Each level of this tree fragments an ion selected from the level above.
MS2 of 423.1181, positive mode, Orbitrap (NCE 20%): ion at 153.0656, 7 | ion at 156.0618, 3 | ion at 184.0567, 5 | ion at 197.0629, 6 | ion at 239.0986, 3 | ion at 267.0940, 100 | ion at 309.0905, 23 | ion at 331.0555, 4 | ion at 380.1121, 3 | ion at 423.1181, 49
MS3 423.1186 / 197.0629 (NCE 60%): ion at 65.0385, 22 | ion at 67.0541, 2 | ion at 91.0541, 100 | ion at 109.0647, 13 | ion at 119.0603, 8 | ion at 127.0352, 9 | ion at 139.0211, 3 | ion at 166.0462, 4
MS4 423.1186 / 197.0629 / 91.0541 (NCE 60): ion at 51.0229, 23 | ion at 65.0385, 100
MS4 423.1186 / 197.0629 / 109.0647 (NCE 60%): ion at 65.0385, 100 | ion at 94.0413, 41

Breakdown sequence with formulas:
C20H21F2N2O4S+, minus C10H8F2N2O2 gives C10H13O2S+, minus C3H6O2S gives C7H7+
What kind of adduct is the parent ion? [M+H]+. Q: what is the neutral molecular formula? C20H20F2N2O4S. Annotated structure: Cc1ccc(S(=O)(=O)CCCN2C(=O)NC(C)(c3ccc(F)cc3F)C2=O)cc1.
